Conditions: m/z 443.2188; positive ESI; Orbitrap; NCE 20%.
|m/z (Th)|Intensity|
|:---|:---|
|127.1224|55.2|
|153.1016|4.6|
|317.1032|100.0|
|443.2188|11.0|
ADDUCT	[M+H]+
CANDIDATE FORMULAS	C25H26N6O2 (-0.5 ppm), C25H34N2OS2 (+0.6 ppm), C22H32F6S (-3.1 ppm); 73 CHNOPSFCl formulas within 5 ppm
FORMULA	C25H26N6O2
NAME	Theliatinib
SMILES	C#Cc1cccc(Nc2ncnc3cc(OC)c(NC(=O)N4CC5CCN(C)C5C4)cc23)c1
